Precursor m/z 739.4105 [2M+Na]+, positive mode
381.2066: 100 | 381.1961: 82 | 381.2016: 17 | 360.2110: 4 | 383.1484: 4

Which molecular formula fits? C18H26N6O2. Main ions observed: 381.2016 C18H26N6NaO2+. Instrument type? Bruker timsTOF Pro 2. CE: 20 eV. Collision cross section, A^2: 273.8.
